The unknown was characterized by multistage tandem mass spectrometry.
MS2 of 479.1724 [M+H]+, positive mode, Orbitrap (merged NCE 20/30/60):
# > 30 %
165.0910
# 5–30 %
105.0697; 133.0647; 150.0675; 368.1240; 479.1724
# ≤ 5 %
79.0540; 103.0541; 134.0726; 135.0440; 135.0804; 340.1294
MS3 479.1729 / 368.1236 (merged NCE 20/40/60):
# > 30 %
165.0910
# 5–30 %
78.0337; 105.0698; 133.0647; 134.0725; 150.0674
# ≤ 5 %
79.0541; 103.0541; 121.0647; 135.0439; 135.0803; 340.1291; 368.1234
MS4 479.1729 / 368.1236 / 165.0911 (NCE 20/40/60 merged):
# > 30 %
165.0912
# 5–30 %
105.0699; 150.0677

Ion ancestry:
C25H24FN4O5+, minus C6H6FN gives C19H18N3O5+, minus C9H5N3O3 gives C10H13O2+
{"formula": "C25H23FN4O5", "smiles": "COc1ccc(CCn2c(=O)c3ncccc3n(CC(=O)Nc3ccc(F)cc3)c2=O)cc1OC"}
